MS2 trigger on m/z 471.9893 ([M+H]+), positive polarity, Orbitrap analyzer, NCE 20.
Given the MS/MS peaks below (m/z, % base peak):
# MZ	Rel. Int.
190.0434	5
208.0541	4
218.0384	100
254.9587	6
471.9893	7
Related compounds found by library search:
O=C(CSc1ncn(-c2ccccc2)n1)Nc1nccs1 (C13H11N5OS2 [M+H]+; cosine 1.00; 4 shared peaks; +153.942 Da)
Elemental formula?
C19H14BrN5OS2
Precursor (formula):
C19H15BrN5OS2+
Annotation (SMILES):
O=C(CSc1ncn(-c2ccccc2)n1)Nc1nc(-c2ccc(Br)cc2)cs1
